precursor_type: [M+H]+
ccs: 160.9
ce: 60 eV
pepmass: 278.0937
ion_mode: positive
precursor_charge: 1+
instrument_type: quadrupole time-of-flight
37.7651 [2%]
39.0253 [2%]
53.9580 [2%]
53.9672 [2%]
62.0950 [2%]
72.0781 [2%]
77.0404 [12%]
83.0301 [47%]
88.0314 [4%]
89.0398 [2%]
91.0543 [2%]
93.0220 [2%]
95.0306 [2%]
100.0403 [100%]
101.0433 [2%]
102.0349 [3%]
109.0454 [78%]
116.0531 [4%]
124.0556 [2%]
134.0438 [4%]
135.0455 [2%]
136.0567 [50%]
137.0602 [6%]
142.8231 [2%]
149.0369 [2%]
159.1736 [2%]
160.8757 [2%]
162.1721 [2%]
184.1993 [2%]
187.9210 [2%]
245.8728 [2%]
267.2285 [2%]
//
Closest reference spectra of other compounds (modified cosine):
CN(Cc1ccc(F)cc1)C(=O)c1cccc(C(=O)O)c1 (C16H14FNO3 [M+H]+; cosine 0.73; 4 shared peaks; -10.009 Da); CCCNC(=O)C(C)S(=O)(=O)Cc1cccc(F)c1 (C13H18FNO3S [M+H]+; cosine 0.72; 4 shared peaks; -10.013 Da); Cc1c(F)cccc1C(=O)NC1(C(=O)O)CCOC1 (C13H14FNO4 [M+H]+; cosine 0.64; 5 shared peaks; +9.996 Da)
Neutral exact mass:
277.0863
Formula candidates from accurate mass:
C13H12FN3O3 (+0.6 ppm), C9H11N9S (+2.2 ppm), C9H16F4NO2P (+3.4 ppm), C10H19ClF3NS (-5.3 ppm); 32 CHNOPSFCl formulas within 10 ppm
What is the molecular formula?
C13H12FN3O3
Formula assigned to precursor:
C13H13FN3O3+
Please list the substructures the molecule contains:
carbamate, benzene ring, aryl fluoride
Structure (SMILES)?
Cc1ccc(-c2noc(CN3CCOC3=O)n2)cc1F
